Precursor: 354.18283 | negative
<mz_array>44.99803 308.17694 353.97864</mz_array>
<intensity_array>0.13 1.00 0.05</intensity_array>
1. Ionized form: [M+HCOO]-
2. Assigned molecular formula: C19H23N3O
3. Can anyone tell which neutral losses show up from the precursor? CH2O2 (formic acid from the adduct) to 308.17694
4. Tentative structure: Cc1nc2ccc(NC(=O)CC3CC4CCC3C4)cc2nc1C
5. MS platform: Orbitrap ID-X
6. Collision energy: NCE 15
